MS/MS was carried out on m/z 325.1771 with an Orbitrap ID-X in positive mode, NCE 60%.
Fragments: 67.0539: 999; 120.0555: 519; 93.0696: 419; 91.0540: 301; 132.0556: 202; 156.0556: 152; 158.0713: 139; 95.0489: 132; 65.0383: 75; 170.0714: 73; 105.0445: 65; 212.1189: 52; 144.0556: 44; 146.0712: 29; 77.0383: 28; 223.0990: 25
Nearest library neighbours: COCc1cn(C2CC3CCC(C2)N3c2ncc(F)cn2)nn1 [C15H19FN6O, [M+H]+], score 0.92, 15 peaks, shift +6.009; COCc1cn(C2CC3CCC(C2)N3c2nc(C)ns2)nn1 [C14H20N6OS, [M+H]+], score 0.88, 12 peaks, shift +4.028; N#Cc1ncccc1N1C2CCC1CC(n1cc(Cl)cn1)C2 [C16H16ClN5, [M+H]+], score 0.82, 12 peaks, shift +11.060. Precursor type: [M+H]+. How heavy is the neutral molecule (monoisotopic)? 324.1699. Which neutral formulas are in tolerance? C17H20N6O (-0.1 ppm), C13H25FN2O6 (+0.5 ppm), C14H29FN2OS2 (-2.2 ppm), C15H30FO2PS (+3.1 ppm), C16H33ClS2 (-4.3 ppm); 19 CHNOPSFCl formulas within 5 ppm. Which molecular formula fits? C17H20N6O. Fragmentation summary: 158.0713 C9H8N3+, 156.0556 C9H6N3+, 132.0556 C7H6N3+, 120.0555 C6H6N3+, 93.0696 C7H9+, 91.0540 C7H7+, 67.0539 C5H7+, 65.0383 C5H5+. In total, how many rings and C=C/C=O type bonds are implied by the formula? 11. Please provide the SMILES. COCc1cn(C2CC3CCC(C2)N3c2ncccc2C#N)nn1.
